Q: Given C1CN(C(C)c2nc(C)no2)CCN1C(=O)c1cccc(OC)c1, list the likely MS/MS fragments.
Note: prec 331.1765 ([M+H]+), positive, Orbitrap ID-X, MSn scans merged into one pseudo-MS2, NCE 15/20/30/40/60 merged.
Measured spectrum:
ion 135.0439: 100
ion 247.1441: 93
ion 125.0595: 45
ion 95.0491: 27
ion 92.0256: 21
ion 64.0307: 8
ion 77.0385: 7
ion 51.0229: 7
ion 204.1019: 6
ion 63.0229: 6
ion 178.0863: 5
ion 105.0446: 4
ion 79.0541: 4
ion 107.0489: 3
ion 54.0464: 3
ion 53.0386: 2
